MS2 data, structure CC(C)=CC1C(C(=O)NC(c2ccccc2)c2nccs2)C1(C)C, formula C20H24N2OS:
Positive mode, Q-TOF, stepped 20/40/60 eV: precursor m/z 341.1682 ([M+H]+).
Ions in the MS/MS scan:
MAJOR [above 30% of base peak]: 123.1174 [C9H15+],151.1124 [C10H15O+],174.0379 [C10H8NS+]. MODERATE [5-30%]: 79.0548 [C6H7+],81.0706 [C6H9+],95.0862 [C7H11+],109.0655 [C7H9O+],173.0301 [C10H7NS+],341.1693 [C20H25N2OS+]. MINOR [below 5%]: 93.0703 [C7H9+].
